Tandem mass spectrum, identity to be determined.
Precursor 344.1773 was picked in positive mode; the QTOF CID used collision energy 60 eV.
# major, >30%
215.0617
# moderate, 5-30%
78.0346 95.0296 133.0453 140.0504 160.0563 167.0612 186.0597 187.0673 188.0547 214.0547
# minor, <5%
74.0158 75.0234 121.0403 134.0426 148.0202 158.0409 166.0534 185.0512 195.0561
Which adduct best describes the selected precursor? [M+H]+. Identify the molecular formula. C19H22FN3O2. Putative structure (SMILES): CC1CN(C(=O)c2cccnc2Nc2cccc(F)c2)CC(C)(C)O1.
